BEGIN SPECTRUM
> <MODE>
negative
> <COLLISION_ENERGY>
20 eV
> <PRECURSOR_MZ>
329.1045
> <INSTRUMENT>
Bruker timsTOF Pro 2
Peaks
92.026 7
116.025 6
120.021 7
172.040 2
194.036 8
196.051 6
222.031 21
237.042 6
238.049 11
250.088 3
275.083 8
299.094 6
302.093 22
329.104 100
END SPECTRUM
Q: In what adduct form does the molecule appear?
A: [M-H]-
Q: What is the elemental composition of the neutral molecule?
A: C19H14N4O2
Q: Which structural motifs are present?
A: amide, nitrile, benzene ring
Q: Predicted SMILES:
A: c1ccc(C(=O)NCc2ccccc2)cc1Oc1cnc(C#N)cn1
